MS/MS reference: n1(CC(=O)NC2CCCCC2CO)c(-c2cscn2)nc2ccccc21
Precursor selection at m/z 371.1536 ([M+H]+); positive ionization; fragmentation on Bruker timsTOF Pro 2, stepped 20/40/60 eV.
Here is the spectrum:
strong (>30%): 371.156 214.045
medium (5-30%): 187.034 242.039 202.044 259.066
weak (<5%): 129.045 95.087 170.072 143.061 353.144 241.055
